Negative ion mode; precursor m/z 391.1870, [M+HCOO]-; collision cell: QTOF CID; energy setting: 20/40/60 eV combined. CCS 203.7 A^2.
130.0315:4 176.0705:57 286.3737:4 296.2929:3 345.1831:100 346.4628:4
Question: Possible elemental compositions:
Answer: C17H28F2N2OS (-0.7 ppm), C19H26N2O4 (-1.3 ppm), C15H30N4OS2 (+7.8 ppm); 38 CHNOPSFCl formulas within 10 ppm
Question: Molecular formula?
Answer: C19H26N2O4
Question: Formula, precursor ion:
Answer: C20H27N2O6-
Question: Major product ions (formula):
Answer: 345.1831 C19H25N2O4-; 176.0705 C10H10NO2-
Question: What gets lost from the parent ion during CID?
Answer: CH2O2 (formic acid from the adduct) to 345.1831
Question: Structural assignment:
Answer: COc1cccc(C2(CNC(=O)CN3CCCCC(O)C3=O)CC2)c1
Question: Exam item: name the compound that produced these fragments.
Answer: 2-(3-hydroxy-2-oxoazepan-1-yl)-N-{[1-(3-methoxyphenyl)cyclopropyl]methyl}acetamide
